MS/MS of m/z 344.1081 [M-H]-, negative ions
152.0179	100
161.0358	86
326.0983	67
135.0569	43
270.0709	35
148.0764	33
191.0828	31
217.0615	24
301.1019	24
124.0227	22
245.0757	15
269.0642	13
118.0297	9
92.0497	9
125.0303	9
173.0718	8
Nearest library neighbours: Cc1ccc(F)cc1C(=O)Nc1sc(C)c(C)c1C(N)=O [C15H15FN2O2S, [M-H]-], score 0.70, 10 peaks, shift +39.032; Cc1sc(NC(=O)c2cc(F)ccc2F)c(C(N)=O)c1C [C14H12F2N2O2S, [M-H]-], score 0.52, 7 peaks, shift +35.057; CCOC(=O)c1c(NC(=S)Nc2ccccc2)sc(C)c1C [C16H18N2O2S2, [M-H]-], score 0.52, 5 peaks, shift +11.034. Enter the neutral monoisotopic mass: 345.1147. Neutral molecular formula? C17H19N3O3S. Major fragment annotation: 326.0983 C17H16N3O2S-, 301.1019 C16H17N2O2S-, 270.0709 C14H12N3OS-, 191.0828 C10H11N2O2-, 161.0358 C8H5N2O2-, 152.0179 C7H6NOS-, 148.0764 C9H10NO-, 135.0569 C7H7N2O-. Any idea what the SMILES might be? CCC(=O)Nc1cccc(C(=O)Nc2sc(C)c(C)c2C(N)=O)c1. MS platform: Bruker timsTOF Pro 2. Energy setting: 40 eV. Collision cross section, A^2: 188.4.
